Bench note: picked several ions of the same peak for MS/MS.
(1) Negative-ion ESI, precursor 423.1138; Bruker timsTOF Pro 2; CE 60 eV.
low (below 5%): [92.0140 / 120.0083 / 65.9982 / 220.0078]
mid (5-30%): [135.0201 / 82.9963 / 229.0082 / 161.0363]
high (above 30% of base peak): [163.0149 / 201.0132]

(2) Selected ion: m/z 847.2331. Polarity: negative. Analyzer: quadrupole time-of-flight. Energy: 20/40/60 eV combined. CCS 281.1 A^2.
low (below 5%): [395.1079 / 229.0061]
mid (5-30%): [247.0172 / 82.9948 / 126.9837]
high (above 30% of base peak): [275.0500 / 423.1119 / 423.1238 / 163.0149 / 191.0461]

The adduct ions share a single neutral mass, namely 424.1211 from 423.1138 as [M-H]-; 424.1202 from 847.2331 as [2M-H]-.
Q: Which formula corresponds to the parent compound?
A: C21H20N4O4S
Q: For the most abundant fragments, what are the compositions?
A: from the [M-H]- precursor, 229.0082 C11H5N2O2S-; 201.0132 C10H5N2OS-; 161.0363 C8H5N2O2-; 82.9963 C4H3S-
Q: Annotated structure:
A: C#CCCC1(CCC(=O)Nc2cc3c(cc2NC(=O)c2cccs2)OCCO3)N=N1
